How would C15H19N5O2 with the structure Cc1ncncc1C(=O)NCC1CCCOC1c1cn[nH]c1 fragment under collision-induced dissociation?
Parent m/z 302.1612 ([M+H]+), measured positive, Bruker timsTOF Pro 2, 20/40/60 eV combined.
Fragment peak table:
77.038 11 C6H5+
81.045 48 C4H5N2+
93.045 11 C5H5N2+
94.065 52 C6H8N+
95.061 11 C5H7N2+
121.040 56 C6H5N2O+
121.076 100 C7H9N2+
135.091 10 C8H11N2+
147.092 41 C9H11N2+
150.066 21 C7H8N3O+
153.103 75 C8H13N2O+
165.103 68 C9H13N2O+
CCS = 173.7
